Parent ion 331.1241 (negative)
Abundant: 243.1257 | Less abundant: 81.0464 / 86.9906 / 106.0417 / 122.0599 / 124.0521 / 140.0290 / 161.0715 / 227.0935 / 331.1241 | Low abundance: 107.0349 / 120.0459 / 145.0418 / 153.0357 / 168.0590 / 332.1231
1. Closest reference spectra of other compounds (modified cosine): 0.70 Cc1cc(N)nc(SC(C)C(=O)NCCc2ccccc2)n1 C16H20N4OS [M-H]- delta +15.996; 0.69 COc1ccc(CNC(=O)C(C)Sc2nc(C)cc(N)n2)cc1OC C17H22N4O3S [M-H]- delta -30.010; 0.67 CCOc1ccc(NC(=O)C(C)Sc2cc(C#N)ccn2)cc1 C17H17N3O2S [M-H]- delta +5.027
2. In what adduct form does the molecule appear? [M-H]-
3. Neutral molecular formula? C16H20N4O2S
4. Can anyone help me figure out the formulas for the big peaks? 140.0290 C5H6N3S-; 122.0599 C7H8NO-; 106.0417 C5H4N3-; 86.9906 C3H3OS-
5. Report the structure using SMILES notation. C(NC(=O)C(C)Sc1nc(C)cc(N)n1)c1ccc(OC)cc1
6. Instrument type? Bruker timsTOF Pro 2
7. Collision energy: stepped 20/40/60 eV
8. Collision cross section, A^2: 174.8
